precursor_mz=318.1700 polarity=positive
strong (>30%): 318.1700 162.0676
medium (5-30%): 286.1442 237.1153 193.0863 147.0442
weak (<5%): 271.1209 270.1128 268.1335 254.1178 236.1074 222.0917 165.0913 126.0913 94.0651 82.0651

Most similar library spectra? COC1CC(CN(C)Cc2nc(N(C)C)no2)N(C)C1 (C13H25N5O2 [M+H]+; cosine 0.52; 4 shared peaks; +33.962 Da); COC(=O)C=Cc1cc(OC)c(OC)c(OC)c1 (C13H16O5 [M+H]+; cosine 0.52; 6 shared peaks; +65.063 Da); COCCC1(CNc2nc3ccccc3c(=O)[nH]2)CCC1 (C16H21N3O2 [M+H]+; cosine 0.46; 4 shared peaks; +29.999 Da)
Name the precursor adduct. [M+H]+
What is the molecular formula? C18H23NO4
List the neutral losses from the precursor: CH4O (methanol) to 286.1442
Functional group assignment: alcohol; methoxy; tertiary amine; benzene ring
Compound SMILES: COc1cc2c(cc1OC)C1C(O)C(OC)C=C3CCN(C2)C31
Annotated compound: Galanthine
Which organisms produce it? Zephyranthes citrina, Zephyranthes carinata and 3 more
Instrument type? Orbitrap ID-X
CE: stepped or merged NCE 20/45/60
